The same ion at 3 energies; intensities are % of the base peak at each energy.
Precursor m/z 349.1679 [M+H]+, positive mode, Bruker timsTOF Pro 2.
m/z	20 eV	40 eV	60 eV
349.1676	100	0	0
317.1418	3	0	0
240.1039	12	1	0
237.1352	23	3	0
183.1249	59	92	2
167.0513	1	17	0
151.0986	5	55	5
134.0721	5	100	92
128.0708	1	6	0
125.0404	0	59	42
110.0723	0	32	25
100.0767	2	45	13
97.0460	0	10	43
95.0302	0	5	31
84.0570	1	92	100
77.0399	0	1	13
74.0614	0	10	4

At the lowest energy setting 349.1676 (C17H22FN4O3+) is the base peak; at the highest, 84.0570 (C3H6N3+) is.
{"fragments": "240.1039 C12H15FNO3+, 167.0513 C9H8FO2+, 125.0404 C7H6FO+, 100.0767 C5H10NO+, 97.0460 C6H6F+, 95.0302 C6H4F+, 84.0570 C3H6N3+", "formula": "C17H21FN4O3", "smiles": "COC1CC(c2nc(C)n[nH]2)N(C(=O)CCOc2ccccc2F)C1"}
